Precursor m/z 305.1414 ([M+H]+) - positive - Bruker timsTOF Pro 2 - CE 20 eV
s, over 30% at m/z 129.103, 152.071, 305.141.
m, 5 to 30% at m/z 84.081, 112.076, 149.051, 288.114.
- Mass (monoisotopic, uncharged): 304.1336
- Composition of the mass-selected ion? C15H18FN4O2+
- Fragment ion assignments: 288.114 C15H15FN3O2+, 152.071 C8H10NO2+, 149.051 C8H6FN2+, 129.103 C6H13N2O+, 112.076 C6H10NO+
- Looking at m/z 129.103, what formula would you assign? C6H13N2O+
- Which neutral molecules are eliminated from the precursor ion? H3N (ammonia) to 288.114
- What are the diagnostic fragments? 84.081 = tetrahydropyridinium (piperidine type)
- Write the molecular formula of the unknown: C15H17FN4O2
- DBE: 9
- Which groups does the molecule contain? amide, aniline nitrogen, nitrile, benzene ring, piperidine, aryl fluoride
- Any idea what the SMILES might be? N#Cc1cc(NCC(=O)N2CCCC(C(N)=O)C2)ccc1F
- Chemical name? 1-{2-[(3-cyano-4-fluorophenyl)amino]acetyl}piperidine-3-carboxamide
